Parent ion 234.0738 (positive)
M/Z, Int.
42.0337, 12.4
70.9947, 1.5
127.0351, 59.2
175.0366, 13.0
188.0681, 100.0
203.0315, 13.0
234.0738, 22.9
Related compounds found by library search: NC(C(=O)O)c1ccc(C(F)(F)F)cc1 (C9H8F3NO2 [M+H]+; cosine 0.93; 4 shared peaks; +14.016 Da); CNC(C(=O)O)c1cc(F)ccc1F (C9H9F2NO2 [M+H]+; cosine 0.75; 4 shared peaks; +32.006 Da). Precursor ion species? [M+H]+. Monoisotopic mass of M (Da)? 233.0664. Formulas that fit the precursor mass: C10H10F3NO2 (+0.7 ppm), C8H7N7O2 (+1.7 ppm), C8H15N3OS2 (+3.7 ppm), C13H12FNS (-4.0 ppm), C7H11F4NO3 (-4.2 ppm); 6 CHNOPSFCl formulas within 5 ppm. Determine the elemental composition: C10H10F3NO2. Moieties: carboxylic acid; secondary amine; benzene ring; trifluoromethyl. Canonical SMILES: CNC(C(=O)O)c1ccc(C(F)(F)F)cc1. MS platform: Orbitrap ID-X. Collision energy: NCE 20/30/60 merged.
